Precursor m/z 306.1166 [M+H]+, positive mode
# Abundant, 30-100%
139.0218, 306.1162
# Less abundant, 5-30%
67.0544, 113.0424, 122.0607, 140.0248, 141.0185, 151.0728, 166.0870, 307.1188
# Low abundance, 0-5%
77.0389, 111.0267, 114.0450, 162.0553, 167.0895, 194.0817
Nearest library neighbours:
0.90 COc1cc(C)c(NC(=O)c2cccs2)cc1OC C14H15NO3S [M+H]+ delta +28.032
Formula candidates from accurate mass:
C16H19NO3S (+2.5 ppm), C11H20ClN5OS (+5.3 ppm), C17H12FN5 (+5.4 ppm), C12H19NO8 (-5.7 ppm), C11H17F2N5OS (-9.4 ppm); 38 CHNOPSFCl formulas within 10 ppm
Elemental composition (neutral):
C16H19NO3S
List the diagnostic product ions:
77.0389 = phenyl
Which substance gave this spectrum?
N-(4,5-dimethoxy-2-methylphenyl)-4,5-dimethylthiophene-2-carboxamide
Resolved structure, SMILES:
COc1cc(C)c(NC(=O)c2cc(C)c(C)s2)cc1OC
MS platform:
Bruker timsTOF Pro 2
Energy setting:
20/40/60 eV combined
Collision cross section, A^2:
175.4
